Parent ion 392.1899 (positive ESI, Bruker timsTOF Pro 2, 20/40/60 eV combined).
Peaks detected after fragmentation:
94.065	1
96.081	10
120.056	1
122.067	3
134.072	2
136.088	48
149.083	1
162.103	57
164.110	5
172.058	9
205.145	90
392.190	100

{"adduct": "[M+H]+", "formula": "C19H23F2N5O2", "smiles": "O=C(CN1CCCC(c2nncn2C2CC2)C1)Nc1ccc(OC(F)F)cc1"}
